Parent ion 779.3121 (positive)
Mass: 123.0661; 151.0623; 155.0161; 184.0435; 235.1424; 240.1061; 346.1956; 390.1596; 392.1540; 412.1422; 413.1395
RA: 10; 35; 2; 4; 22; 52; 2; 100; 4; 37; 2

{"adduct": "[2M+H]+", "neutral_mass": "389.1522", "formula": "C18H23N5O3S", "fragments": "390.1596 C18H24N5O3S+; 151.0623 C6H7N4O+; 123.0661 C5H7N4+", "smiles": "CC(C)CC(NS(=O)(=O)c1ccc(C)cc1)c1nc(-c2ccn(C)n2)no1", "instrument": "Bruker timsTOF Pro 2", "collision_energy": "40 eV", "ccs": "271.3"}
